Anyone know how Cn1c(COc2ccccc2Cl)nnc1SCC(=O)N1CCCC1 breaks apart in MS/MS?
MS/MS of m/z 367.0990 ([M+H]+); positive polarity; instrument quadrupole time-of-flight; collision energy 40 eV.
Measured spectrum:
large (>30%): 169.0308. medium (5-30%): 113.0841 140.0283 [C5H6N3S+] 141.0359 296.0265 [C12H11ClN3O2S+]. small (<5%): 84.0818 [C5H10N+] 97.0641 [C6H9O+] 116.0531 [C5H10NS+] 144.0485 [C6H10NOS+].
